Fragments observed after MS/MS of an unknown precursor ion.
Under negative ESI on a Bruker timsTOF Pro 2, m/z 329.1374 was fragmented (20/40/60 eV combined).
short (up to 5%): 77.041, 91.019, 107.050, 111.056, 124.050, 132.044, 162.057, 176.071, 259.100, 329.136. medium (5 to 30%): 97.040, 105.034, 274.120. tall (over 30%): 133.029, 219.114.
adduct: [M-H]-
formula: C15H18N6O3
smiles: COc1ccccc1C(=O)N1CCN(C(=O)Cn2cnnn2)CC1
